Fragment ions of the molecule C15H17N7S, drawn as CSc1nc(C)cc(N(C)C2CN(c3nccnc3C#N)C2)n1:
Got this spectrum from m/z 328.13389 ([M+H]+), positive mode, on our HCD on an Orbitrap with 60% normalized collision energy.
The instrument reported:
mz,intensity
80.04901,38
82.06469,45
94.03956,27
105.04429,37
107.05989,95
121.07557,69
122.07078,51
125.07043,72
132.05512,56
133.06310,35
140.03989,27
148.08648,157
150.06579,31
155.06325,999
159.06603,207
166.09715,29
170.07430,62
180.05867,60
194.07432,337
196.08991,401
